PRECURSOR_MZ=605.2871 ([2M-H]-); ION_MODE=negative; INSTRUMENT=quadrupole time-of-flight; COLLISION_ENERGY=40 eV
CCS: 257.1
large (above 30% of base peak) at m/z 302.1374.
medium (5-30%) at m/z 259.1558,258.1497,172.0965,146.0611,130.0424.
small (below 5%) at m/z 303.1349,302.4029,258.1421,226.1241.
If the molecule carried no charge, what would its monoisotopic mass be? 303.1471
Neutral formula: C17H21NO4
Which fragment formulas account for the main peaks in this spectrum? 302.1374 C17H20NO4-, 258.1497 C16H20NO2-, 172.0965 C8H14NO3-, 146.0611 C9H8NO-, 130.0424 C9H6O-
What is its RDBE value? 8
Propose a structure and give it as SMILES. COCC1(C(=O)O)CCCN(C(=O)C2Cc3ccccc32)C1
